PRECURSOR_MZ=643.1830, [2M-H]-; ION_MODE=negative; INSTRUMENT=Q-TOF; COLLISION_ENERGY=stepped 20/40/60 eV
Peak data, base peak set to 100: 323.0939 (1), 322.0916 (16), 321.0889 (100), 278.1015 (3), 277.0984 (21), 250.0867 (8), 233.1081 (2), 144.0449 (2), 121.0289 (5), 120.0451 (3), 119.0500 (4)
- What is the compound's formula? C18H14N2O4
- Annotation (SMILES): O=C(O)c1cccc(C(=O)NCc2coc(-c3ccccc3)n2)c1
